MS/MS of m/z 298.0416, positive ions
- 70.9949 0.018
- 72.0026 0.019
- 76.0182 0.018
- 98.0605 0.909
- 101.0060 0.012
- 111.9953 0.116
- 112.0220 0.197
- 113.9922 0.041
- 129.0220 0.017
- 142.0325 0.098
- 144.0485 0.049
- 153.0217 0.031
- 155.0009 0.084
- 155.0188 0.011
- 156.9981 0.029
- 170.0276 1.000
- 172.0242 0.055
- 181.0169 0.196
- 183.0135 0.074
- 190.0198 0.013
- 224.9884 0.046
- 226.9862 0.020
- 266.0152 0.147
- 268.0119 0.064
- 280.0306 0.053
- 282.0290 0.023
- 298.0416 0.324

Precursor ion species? [M+H]+
Q: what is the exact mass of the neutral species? 297.0339
Which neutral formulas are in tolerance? C12H12ClN3O2S (+1.5 ppm), C7H13Cl2N7S (+4.4 ppm), C13H4F5N3 (+6.0 ppm); 61 CHNOPSFCl formulas within 10 ppm
From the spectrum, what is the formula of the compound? C12H12ClN3O2S
Label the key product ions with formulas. 266.0152 C11H9ClN3OS+; 170.0276 C7H8NO2S+; 112.0220 C5H6NS+
Any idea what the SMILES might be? c1ccc(Cl)c(NC(=O)c2sc(COC)nc2C)n1
Instrument: Bruker timsTOF Pro 2
CE: stepped 20/40/60 eV
Collision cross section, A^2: 163.6
